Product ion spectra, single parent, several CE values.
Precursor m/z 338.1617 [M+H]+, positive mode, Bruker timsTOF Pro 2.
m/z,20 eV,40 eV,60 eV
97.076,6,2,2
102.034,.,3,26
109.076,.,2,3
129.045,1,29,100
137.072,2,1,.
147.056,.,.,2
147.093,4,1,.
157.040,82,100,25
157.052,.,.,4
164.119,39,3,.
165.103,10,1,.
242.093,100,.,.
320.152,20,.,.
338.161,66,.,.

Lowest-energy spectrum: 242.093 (C13H12N3O2+) on top. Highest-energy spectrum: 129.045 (C8H5N2+) on top.
Formula:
C18H19N5O2
Write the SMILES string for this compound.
Cc1nn(C)cc1C1OCCC1NC(=O)c1ccc2nccnc2c1
